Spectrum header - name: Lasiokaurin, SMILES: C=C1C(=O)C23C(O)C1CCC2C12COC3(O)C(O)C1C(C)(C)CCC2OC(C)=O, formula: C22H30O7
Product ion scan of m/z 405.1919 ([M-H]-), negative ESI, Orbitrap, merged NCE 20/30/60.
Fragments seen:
ABUNDANT (30-100%): 59.013 [C2H3O2-],327.160 [C20H23O4-],343.192 [C21H27O4-],387.182 [C22H27O6-]. LESS ABUNDANT (5-30%): 163.076 [C10H11O2-],243.138 [C16H19O2-],271.134 [C17H19O3-],283.170 [C19H23O2-],299.165 [C19H23O3-],309.149 [C20H21O3-],345.170 [C20H25O5-],405.192 [C22H29O7-].
